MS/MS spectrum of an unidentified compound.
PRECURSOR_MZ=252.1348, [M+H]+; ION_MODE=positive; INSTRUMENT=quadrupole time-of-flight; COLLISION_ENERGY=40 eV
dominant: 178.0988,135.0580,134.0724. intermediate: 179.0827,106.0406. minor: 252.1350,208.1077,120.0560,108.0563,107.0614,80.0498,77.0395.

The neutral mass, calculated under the [M+H]+ assumption, is 252.1348 - 1.0073 = 251.1275 Da.
Candidates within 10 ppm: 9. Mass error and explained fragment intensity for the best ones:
C12H17N3O3 +2.1 ppm, 100%
C10H22NO4P -4.5 ppm, 54%
C7H18ClN7O +5.5 ppm, 55%
C10H14FN7 -7.8 ppm, 71%
No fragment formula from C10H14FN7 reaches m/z 135.0580, yet C12H17N3O3 explains it as C7H7N2O+.
best_formula=C12H17N3O3 ppm_error=+2.1 rdbe=6
Fragment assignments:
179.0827 C9H11N2O2+, loss of C3H7NO
178.0988 C9H12N3O+, loss of C3H6O2 (methyl acetate or propionic acid)
135.0580 C7H7N2O+, loss of C5H11NO2
134.0724 C7H8N3+, loss of C5H10O3
106.0406 C5H4N3+, loss of C7H14O3
Fragmentation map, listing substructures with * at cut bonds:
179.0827 *C(=O)c1n[nH]c2c1CC(C)OC2C
Hence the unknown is CC1Cc2c(C(=O)NC3COC3)n[nH]c2C(C)O1, corresponding to C12H17N3O3.
